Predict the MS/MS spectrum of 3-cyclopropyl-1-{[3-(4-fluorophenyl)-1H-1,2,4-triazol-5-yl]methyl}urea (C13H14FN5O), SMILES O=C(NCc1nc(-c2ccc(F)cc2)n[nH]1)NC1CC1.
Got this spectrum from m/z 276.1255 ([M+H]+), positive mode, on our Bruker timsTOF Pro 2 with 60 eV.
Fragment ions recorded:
strong (>30%): 122.041
medium (5-30%): 95.030 [C6H4F+]
weak (<5%): 75.024 102.034 121.046 101.040
Collision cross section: 164.2
